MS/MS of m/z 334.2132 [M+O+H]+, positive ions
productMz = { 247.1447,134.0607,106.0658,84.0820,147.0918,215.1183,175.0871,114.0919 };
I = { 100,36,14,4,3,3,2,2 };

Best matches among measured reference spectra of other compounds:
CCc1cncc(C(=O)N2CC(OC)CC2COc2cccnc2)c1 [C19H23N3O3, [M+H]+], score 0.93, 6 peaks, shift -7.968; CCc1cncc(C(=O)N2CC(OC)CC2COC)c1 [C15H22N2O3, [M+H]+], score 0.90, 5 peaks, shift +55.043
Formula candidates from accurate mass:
C11H27N9S (0.0 ppm), C18H27N3O2 (+2.1 ppm), C15H31N3O2S (-8.5 ppm); 12 CHNOPSFCl formulas within 10 ppm
Which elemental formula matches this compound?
C18H27N3O2
What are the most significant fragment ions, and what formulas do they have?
247.1447 C14H19N2O2+; 134.0607 C8H8NO+; 106.0658 C7H8N+
Enter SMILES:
CCc1cncc(C(=O)N2CC(OC)CC2CN2CCCC2)c1
Which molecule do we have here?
3-ethyl-5-[(2S,4S)-4-methoxy-2-[(pyrrolidin-1-yl)methyl]pyrrolidine-1-carbonyl]pyridine
Which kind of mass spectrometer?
Bruker timsTOF Pro 2
Collision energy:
40 eV
Collision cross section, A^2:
184.3
